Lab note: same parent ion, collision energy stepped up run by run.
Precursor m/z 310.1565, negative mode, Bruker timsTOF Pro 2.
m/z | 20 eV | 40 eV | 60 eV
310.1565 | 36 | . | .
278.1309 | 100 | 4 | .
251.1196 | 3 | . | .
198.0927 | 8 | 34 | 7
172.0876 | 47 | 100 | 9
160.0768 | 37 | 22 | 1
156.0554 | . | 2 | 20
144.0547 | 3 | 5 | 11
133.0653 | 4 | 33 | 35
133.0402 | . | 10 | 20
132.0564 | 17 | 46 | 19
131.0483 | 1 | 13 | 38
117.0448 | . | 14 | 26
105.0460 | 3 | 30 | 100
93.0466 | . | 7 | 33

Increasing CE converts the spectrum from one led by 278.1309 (C17H16N3O-) to one led by 105.0460 (C6H5N2-).
Adduct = [M-H]-
Fragments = 278.1309 C17H16N3O-, 198.0927 C13H12NO-, 172.0876 C10H10N3-, 160.0768 C10H10NO-, 156.0554 C9H6N3-, 144.0547 C8H6N3-, 133.0653 C9H9O-, 133.0402 C7H5N2O-
Formula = C18H21N3O2
Smiles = COC1CC(c2ncc[nH]2)N(CC2=Cc3ccccc3OC2)C1
Name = 2-[(2S,4R)-1-[(2H-chromen-3-yl)methyl]-4-methoxypyrrolidin-2-yl]-1H-imidazole
